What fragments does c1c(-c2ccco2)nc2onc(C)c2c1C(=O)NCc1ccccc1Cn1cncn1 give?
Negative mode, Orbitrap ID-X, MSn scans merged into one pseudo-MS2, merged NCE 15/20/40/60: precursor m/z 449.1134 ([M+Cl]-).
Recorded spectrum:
strong, >30% | 413.1368 [C22H17N6O3-] / 68.0251 [C2H2N3-]
medium, 5-30% | 242.0568 [C12H8N3O3-] / 199.0511 [C11H7N2O2-] / 158.0242 / 120.0449 / 102.0344 [C7H4N-] / 41.9982 [CNO-]
weak, <5% | 449.1152 / 114.0343 [C8H4N-]
